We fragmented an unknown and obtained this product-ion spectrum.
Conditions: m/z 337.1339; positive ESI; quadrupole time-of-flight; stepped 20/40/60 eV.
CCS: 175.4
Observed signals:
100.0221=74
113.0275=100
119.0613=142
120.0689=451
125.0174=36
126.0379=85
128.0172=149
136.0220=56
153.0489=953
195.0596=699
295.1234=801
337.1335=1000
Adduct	[M+H]+
Formula	C15H20N4O3S
Smiles	CC(=O)N(c1nc(Cn2c(C(C)(C)C)noc2=O)cs1)C1CC1
